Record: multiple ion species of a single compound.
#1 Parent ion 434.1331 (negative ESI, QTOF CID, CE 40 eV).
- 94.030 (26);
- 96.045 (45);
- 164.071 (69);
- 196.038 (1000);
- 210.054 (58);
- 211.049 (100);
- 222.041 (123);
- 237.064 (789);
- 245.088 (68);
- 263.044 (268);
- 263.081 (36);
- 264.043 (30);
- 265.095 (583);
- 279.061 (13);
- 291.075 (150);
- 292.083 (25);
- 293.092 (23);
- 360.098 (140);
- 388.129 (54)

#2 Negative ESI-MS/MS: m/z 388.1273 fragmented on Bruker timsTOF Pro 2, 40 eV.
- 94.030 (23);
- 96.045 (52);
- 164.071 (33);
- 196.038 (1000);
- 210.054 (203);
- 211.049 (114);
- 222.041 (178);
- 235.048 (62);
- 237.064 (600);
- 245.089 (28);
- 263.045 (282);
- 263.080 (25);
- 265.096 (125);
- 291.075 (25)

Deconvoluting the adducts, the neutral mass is 389.1349 from 434.1331 as [M+HCOO]-; 389.1346 from 388.1273 as [M-H]-.
Formula	C20H18F3N3O2
Fragments	from the [M-H]- precursor, 263.045 C13H6F3N2O-, 237.064 C12H8F3N2-, 222.041 C11H5F3N2-, 210.054 C11H7F3N-, 196.038 C10H5F3N-
Smiles	C(=O)(NCc1ccco1)C1CCCN1c1ccnc2cc(C(F)(F)F)ccc12
Name	N-[(furan-2-yl)methyl]-1-[7-(trifluoromethyl)quinolin-4-yl]pyrrolidine-2-carboxamide
